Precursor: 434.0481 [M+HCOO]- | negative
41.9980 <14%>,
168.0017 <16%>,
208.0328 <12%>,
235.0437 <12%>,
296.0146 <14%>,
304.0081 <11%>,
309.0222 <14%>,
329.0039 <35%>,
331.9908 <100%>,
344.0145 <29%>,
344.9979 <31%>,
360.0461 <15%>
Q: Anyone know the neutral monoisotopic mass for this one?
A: 389.0498
Q: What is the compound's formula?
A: C19H14Cl2FN3O
Q: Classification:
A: Alkaloids and derivatives > Harmala alkaloids
Q: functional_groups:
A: lactam, secondary amine, benzene ring, indole, aryl fluoride, aryl chloride
Q: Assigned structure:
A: CC1Cc2c([nH]c3cc(Cl)c(F)cc23)C2(N1)C(=O)Nc1ccc(Cl)cc12
Q: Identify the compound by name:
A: Cipargamin
Q: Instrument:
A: Orbitrap ID-X
Q: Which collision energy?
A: NCE 60%
